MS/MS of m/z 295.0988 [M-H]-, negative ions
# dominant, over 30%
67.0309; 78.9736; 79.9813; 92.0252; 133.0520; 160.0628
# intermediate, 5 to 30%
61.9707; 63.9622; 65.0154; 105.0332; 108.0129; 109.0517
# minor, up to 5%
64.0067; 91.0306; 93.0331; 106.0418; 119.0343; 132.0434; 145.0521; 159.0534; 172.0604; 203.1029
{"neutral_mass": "296.1055", "formula": "C11H16N6O2S", "smiles": "c1ncc(NCCNS(=O)(=O)CC)nc1-n1cccn1", "name": "N-(2-{[6-(1H-pyrazol-1-yl)pyrazin-2-yl]amino}ethyl)ethane-1-sulfonamide", "instrument": "Bruker timsTOF Pro 2", "collision_energy": "60 eV", "ccs": "169.3"}
